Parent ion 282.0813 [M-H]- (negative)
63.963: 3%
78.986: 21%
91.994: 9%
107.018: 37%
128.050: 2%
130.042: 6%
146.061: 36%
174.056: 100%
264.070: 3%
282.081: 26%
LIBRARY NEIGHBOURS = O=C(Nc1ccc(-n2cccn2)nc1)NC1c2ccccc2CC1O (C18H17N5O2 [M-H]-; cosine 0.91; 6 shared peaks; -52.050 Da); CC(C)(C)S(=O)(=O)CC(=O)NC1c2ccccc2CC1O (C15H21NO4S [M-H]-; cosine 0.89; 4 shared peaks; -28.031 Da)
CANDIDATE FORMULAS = C14H13N5S (-2.1 ppm), C13H17NO4S (+2.6 ppm), C14H10FN5O (+5.8 ppm), C14H18FNS2 (+7.4 ppm); 25 CHNOPSFCl formulas within 10 ppm
FORMULA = C13H17NO4S
SMILES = CC(C(=O)NC1c2ccccc2CC1O)S(C)(=O)=O
INSTRUMENT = Bruker timsTOF Pro 2
COLLISION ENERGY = 20/40/60 eV combined
CCS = 162.5
